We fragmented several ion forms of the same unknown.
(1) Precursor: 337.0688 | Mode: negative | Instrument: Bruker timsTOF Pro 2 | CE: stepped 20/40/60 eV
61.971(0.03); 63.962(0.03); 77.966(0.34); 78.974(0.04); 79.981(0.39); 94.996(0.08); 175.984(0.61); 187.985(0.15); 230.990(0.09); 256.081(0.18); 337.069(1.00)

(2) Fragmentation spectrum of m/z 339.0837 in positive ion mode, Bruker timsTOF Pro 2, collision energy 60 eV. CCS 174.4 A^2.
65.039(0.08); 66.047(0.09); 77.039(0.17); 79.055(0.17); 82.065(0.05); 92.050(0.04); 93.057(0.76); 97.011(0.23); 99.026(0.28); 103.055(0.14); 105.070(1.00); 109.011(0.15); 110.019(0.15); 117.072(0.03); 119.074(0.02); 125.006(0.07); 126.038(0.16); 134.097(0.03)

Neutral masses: 338.0761 from 337.0688 as [M-H]-; 338.0764 from 339.0837 as [M+H]+.
Which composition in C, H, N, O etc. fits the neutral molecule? C15H18N2O3S2. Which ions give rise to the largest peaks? from the [M+H]+ precursor, 105.070 C8H9+, 99.026 C5H7S+, 97.011 C5H5S+, 79.055 C6H7+, 77.039 C6H5+. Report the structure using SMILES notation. Cc1ccc(CC(=O)NCCc2ccc(S(N)(=O)=O)s2)cc1.
